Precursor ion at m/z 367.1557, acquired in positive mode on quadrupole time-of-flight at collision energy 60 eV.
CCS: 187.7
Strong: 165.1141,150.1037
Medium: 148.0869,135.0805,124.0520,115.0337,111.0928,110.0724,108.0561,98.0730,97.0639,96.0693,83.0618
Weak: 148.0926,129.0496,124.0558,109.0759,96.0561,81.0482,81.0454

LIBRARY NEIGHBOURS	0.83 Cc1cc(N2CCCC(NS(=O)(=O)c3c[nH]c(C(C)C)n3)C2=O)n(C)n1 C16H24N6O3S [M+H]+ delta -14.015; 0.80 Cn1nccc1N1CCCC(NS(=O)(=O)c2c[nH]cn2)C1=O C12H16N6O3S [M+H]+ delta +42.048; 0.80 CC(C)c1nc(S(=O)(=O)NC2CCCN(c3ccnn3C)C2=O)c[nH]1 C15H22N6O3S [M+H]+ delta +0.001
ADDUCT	[M+H]+
CANDIDATE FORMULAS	C15H22N6O3S (+2.8 ppm), C14H26N2O7S (+6.4 ppm), C12H24ClFN8S (-9.0 ppm); 88 CHNOPSFCl formulas within 10 ppm
FORMULA	C15H22N6O3S
FRAGMENTS	165.1141 C8H13N4+, 150.1037 C8H12N3+, 111.0928 C6H11N2+, 108.0561 C5H6N3+, 83.0618 C4H7N2+
SMILES	CCn1cc(S(=O)(=O)NC2CCCN(c3ccn(C)n3)C2=O)nc1C
